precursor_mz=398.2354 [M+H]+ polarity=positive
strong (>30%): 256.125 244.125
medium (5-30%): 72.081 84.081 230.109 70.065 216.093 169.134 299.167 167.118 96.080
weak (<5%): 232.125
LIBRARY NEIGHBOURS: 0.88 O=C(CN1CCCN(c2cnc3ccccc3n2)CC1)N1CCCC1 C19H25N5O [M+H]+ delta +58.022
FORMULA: C22H28FN5O
PRECURSOR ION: C22H29FN5O+
FRAGMENTS: 256.125 C15H15FN3+; 244.125 C14H15FN3+; 230.109 C13H13FN3+; 84.081 C5H10N+; 72.081 C4H10N+
RDBE: 11
SMILES: O=C(CN1CCCN(c2ccnc(Cc3ccc(F)cc3)n2)CC1)N1CCCC1
INSTRUMENT: Orbitrap ID-X
COLLISION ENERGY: NCE 45
